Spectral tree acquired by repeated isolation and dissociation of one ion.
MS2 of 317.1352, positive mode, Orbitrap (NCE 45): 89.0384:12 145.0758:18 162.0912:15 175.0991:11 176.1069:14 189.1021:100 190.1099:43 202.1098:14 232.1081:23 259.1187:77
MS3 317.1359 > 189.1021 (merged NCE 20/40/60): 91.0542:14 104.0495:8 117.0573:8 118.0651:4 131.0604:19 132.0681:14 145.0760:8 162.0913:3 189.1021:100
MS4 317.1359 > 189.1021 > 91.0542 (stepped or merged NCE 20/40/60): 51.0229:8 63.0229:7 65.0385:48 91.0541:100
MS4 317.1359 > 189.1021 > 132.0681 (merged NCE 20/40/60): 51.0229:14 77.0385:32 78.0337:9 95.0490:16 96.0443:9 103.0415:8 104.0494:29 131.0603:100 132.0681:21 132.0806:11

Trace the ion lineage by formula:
C14H17N6O3+ -(C3H4N4O2)-> C11H13N2O+ -(C3H5O)-> C8H8N2+
Q: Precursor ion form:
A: [M+H]+
Q: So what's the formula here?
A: C14H16N6O3
Q: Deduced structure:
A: Nc1nonc1C(=O)NN=Cc1ccc(N2CCOCC2)cc1
